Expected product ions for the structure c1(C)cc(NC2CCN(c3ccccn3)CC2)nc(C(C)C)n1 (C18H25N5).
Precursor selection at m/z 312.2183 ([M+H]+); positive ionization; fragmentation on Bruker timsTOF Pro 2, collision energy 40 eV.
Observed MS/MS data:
| m/z | rel. int. | ion |
|---|---|---|
| 78.034 | 4 | C5H4N+ |
| 107.061 | 100 | C6H7N2+ |
| 133.076 | 20 | C8H9N2+ |
| 137.095 | 2 | C7H11N3+ |
| 146.084 | 2 | C9H10N2+ |
| 152.119 | 18 | C8H14N3+ |
| 159.093 | 4 | C10H11N2+ |
| 161.108 | 33 | C10H13N2+ |
| 164.119 | 6 | C9H14N3+ |
| 312.218 | 2 | C18H26N5+ |
Ion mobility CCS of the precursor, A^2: 183.6
